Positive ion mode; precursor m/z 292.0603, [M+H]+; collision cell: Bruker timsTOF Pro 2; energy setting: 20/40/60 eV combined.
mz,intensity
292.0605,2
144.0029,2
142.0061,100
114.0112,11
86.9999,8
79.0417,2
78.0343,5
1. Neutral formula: C12H10ClN5O2
2. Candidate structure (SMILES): Cn1cc(Cl)cc1C(=O)Nc1nnc(-c2ccco2)[nH]1
